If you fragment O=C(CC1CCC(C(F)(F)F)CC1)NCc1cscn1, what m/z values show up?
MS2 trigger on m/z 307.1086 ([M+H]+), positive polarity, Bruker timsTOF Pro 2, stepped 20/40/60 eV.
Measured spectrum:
<peaks>
97.046	5.2
98.007	100.0
115.033	85.0
125.077	17.3
145.083	20.3 (C8H11F2+)
165.089	7.8 (C8H12F3+)
193.084	5.1 (C9H12F3O+)
307.109	76.6 (C13H18F3N2OS+)
</peaks>
